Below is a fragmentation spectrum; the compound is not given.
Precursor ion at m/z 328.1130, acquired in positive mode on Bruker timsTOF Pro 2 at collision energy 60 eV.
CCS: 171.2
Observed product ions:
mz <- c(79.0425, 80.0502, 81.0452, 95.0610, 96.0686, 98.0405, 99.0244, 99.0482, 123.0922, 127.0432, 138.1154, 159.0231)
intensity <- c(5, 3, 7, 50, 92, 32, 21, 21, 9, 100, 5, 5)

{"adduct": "[M+H]+", "fragments": "138.1154 C8H14N2+, 123.0922 C7H11N2+, 99.0482 C5H6FN+, 98.0405 C5H5FN+, 96.0686 C5H8N2+", "formula": "C14H18FN3O3S", "groups": "phenol, aniline nitrogen, sulfonamide, benzene ring, pyrazole, aryl fluoride", "name": "N-(2-fluoro-5-hydroxyphenyl)-3,5-dimethyl-1-(propan-2-yl)-1H-pyrazole-4-sulfonamide", "smiles": "Oc1ccc(F)c(NS(=O)(=O)c2c(C)nn(C(C)C)c2C)c1"}
